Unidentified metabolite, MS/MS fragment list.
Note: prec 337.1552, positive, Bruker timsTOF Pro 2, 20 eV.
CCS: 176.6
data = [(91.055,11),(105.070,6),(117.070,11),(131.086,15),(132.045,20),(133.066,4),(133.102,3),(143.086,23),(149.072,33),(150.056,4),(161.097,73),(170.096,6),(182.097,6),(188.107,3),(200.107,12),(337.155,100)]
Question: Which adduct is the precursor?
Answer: [M+H]+
Question: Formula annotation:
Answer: C20H20N2O3
Question: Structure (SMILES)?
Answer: c1ccc(OCc2noc(C3(c4ccccc4)CCOCC3)n2)cc1
